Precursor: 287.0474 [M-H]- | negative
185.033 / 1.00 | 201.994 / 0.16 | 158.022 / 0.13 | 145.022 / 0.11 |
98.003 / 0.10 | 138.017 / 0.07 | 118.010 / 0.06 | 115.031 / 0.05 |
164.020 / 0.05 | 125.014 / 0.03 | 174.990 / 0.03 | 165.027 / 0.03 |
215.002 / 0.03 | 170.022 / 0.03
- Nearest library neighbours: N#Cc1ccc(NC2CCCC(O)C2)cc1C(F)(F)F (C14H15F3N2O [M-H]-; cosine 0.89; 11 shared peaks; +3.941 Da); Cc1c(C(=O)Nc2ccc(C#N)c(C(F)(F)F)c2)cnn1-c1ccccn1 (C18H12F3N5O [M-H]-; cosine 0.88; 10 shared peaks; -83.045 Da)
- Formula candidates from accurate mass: C12H11F3N2OS (+0.9 ppm), C15H5FN6 (-4.5 ppm), C8H18FN2O2PS2 (+5.4 ppm); 55 CHNOPSFCl formulas within 10 ppm
- Provide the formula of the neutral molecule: C12H11F3N2OS
- For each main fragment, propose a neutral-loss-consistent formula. 201.994 C8H3F3NS-, 98.003 C7N-
- Any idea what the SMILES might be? FC(F)(F)c1cc(SC(CC)C(N)=O)ccc1C#N
- Instrument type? Bruker timsTOF Pro 2
- Which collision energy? 60 eV
- CCS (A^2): 169.0
